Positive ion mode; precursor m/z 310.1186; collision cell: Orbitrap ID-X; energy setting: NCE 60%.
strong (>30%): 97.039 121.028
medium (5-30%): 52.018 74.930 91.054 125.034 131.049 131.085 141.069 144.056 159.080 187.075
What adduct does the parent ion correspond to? [M+H]+
Molecular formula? C17H15N3O3
Functional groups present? amide; ketone; benzene ring; pyrrolidine
Which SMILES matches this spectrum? O=C1CC2(CCN(C(=O)c3cnccn3)C2)Oc2ccccc21
